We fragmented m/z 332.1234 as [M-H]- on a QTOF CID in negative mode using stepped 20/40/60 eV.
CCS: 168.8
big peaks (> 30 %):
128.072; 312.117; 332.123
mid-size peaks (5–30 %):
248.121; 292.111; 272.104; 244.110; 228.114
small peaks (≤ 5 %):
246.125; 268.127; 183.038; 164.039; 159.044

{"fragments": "312.117 C14H16F2N3O3-, 292.111 C14H15FN3O3-, 272.104 C14H14N3O3-, 244.110 C13H14N3O2-, 128.072 C6H10NO2-", "formula": "C14H18F3N3O3", "smiles": "Cn1ccnc1C(CC(=O)N1CCCCC1C(=O)O)C(F)(F)F"}
